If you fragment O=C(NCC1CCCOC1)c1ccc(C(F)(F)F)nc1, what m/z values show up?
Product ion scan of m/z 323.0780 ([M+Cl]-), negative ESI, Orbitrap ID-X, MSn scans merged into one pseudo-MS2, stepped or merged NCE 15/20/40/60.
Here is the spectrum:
Mz=44.998, height=0.07
Mz=68.996, height=0.20
Mz=76.019, height=0.05
Mz=90.971, height=0.03
Mz=118.966, height=0.11
Mz=146.022, height=1.00
Mz=287.101, height=0.64
Mz=323.078, height=0.60
